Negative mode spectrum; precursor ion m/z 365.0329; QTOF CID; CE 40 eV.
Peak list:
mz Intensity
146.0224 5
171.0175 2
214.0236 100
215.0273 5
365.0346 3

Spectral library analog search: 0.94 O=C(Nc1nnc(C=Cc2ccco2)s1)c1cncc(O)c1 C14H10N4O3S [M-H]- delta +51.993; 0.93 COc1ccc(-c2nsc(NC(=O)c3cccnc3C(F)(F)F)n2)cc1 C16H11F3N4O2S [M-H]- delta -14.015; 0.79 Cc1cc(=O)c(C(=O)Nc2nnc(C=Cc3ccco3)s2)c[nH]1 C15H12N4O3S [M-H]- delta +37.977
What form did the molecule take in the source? [M-H]-
Possible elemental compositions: C15H9F3N4O2S (+0.9 ppm), C11H18Cl2F2N2O3S (+5.1 ppm), C22H10ClF3 (-5.8 ppm); 171 CHNOPSFCl formulas within 10 ppm
Suggest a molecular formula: C15H9F3N4O2S
Fragment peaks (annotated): 146.0224 C6H3F3N-
Structure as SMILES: O=C(Nc1nnc(C=Cc2ccco2)s1)c1ccc(C(F)(F)F)nc1
